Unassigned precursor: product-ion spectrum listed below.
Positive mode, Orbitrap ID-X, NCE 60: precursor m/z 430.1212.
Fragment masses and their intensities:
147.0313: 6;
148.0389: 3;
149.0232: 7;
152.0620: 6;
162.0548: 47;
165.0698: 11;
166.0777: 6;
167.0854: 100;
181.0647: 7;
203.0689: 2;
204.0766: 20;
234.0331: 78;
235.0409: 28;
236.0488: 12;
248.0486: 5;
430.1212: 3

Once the [M+H]+ adduct is accounted for, M = 430.1212 - 1.0073 = 429.1139 Da.
Elemental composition C24H19N3O3S (-1.8 ppm, RDBE 17), picked from 119 formulas within 5 ppm.
Breaking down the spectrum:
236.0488 C10H10N3O2S+, loss of C14H10O
234.0331 C10H8N3O2S+, loss of C14H12O
204.0766 C10H10N3O2+, loss of C14H10OS
181.0647 C13H9O+, loss of C11H11N3O2S
167.0854 C13H11+, loss of C11H9N3O3S
165.0698 C13H9+, loss of C11H11N3O3S
152.0620 C12H8+, loss of C12H12N3O3S
Likely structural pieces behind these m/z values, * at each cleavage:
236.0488 *Sc1nnc(-c2ccc3c(c2)OCO3)n1C
234.0331 *Sc1nnc(-c2ccc3c(c2)OCO3)n1C
204.0766 *c1nnc(-c2ccc3c(c2)OCO3)n1C
181.0647 *C(=O)c1ccc(-c2ccccc2)cc1
Spectrum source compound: Cn1c(SCC(=O)c2ccc(-c3ccccc3)cc2)nnc1-c1ccc2c(c1)OCO2, C24H19N3O3S.
